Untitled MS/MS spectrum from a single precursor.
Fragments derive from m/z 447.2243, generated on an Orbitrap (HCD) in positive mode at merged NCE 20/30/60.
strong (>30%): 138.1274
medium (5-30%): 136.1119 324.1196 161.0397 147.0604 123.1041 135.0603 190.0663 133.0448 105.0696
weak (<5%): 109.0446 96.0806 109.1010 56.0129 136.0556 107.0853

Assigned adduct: [M+H-H2O]+. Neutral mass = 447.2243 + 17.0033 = 464.2276 Da.
Formula: C28H30F2N2O2, +0.1 ppm, RDBE 14 (one of 94 candidates at 5 ppm).
Top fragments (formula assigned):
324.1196 C20H16F2NO+, loss of C8H13N
190.0663 C11H9FNO+, loss of C17H20FN
161.0397 C10H6FO+, loss of C18H23FN2
147.0604 C10H8F+, loss of C18H21FN2O
138.1274 C9H16N+, loss of C19H13F2NO
136.1119 C9H14N+, loss of C19H15F2NO
135.0603 C9H8F+, loss of C19H21FN2O
133.0448 C9H6F+, loss of C19H23FN2O
123.1041 C8H13N+, loss of C20H16F2NO
The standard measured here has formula C28H30F2N2O2 and structure CC1(C)C=C(CN2CC(=Cc3ccc(F)cc3)C(=O)C(=Cc3ccc(F)cc3)C2)C(C)(C)N1O.
